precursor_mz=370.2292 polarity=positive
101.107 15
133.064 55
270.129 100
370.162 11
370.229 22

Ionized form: [M+H]+. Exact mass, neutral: 369.2216. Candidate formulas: C14H30ClF2N7 (0.0 ppm), C22H28FN3O (+0.8 ppm), C20H33FNO2P (-3.7 ppm); 18 CHNOPSFCl formulas within 5 ppm. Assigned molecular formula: C22H28FN3O. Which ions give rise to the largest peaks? 270.129 C17H17FNO+; 133.064 C9H9O+; 101.107 C5H13N2+. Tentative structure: Cc1ccc(C(=O)NCC(c2ccc(F)cc2)N2CCN(C)CC2)cc1C. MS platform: Orbitrap ID-X. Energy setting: NCE 20.
